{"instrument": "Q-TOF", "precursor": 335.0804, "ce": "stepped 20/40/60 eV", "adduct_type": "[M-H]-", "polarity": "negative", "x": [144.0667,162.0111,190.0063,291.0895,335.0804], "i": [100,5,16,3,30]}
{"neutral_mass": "336.0877", "precursor_ion": "C16H16ClN2O4-", "fragments": "190.0063 C10H5ClNO-; 162.0111 C9H5ClN-; 144.0667 C6H10NO3-", "formula": "C16H17ClN2O4", "rdbe": "9", "groups": "carboxylic acid; amide; benzene ring; indole; aryl chloride", "smiles": "O=C(Cc1c[nH]c2ccc(Cl)cc12)NC1(C(=O)O)CCOCC1"}
